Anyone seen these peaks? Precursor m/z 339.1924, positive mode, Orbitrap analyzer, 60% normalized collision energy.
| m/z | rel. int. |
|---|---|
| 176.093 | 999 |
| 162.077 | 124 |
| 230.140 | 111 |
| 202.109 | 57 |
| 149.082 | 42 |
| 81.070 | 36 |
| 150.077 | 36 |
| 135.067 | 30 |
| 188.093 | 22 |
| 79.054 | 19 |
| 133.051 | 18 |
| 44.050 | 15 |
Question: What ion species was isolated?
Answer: [M+H]+
Question: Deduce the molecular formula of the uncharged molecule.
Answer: C18H22N6O
Question: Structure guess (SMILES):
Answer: Cc1cccc(OCC2CCCN(c3ncnc4c3ncn4C)C2)n1
